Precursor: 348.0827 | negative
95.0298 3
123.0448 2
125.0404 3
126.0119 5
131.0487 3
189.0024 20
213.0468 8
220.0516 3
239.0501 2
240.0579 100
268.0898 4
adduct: [M-H]-
candidate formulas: C17H20NO3PS (-0.5 ppm), C16H16FN3O3S (+1.0 ppm), C27H11N (+2.4 ppm), C14H21FNO4PS (-3.8 ppm), C12H15F3N5O2P (-4.5 ppm); 46 CHNOPSFCl formulas within 5 ppm
formula: C16H16FN3O3S
smiles: CCn1cnc2cc(NS(=O)(=O)c3ccc(OC)c(F)c3)ccc21
instrument: Orbitrap ID-X
collision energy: NCE 60
